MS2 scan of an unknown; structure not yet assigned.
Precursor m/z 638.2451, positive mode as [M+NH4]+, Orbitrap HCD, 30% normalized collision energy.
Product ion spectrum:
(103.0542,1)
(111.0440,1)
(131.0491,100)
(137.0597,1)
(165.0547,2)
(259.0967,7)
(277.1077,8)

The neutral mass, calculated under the [M+NH4]+ assumption, is 638.2451 - 18.0338 = 620.2113 Da.
Candidates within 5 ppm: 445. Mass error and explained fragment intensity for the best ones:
C23H36N6O12S +0.1 ppm, 100%
C31H40O9S2 -0.2 ppm, 100%
C21H30F2N10O10 -0.3 ppm, 100%
C33H34F5O4P -0.3 ppm, 100%
C30H36O14 +1.2 ppm, 100%
Parsimony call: C30H36O14 (+1.2 ppm, RDBE 13) beats C31H40O9S2, which covers the fragments equally but needs more heteroatom kinds.
Candidate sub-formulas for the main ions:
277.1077 C15H17O5+, loss of C15H23NO9
259.0967 C15H15O4+, loss of C15H25NO10
131.0491 C9H7O+, loss of C21H33NO13
Substructures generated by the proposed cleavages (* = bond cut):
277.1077 *C1OC(C)C(O)C(O)C1OC(=O)C=Cc1ccccc1
131.0491 *C(=O)C=Cc1ccccc1
Superclass/class: Prenol lipids / Terpene glycosides
Record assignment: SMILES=CC1=CC(=O)C2(OC3OC(C)C(O)C(O)C3OC(=O)C=Cc3ccccc3)C=COC(OC3OC(CO)C(O)C(O)C3O)C12; formula=C30H36O14
